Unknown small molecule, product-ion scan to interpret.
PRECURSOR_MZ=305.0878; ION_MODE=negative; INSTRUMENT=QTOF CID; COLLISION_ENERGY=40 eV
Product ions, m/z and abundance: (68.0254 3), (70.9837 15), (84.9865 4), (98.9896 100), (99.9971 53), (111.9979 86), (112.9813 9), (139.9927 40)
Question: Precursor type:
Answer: [M-H]-
Question: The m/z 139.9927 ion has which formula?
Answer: C4H2N3OS-
Question: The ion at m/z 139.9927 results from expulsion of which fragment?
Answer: C10H12FN
Question: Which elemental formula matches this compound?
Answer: C14H15FN4OS
Question: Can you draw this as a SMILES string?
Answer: O=C(CSc1nnc[nH]1)N(Cc1ccccc1F)C1CC1
